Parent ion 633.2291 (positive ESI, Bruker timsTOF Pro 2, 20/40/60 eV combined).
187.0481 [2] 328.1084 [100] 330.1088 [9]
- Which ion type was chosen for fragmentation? [2M+Na]+
- Give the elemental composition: C15H19N3O2S
- What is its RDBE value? 8
- Structure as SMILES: CCN(Cc1cccs1)C(=O)Cc1c(C)nc(C)[nH]c1=O
- Exam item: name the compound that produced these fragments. 2-(2,4-dimethyl-6-oxo-1,6-dihydropyrimidin-5-yl)-N-ethyl-N-[(thiophen-2-yl)methyl]acetamide
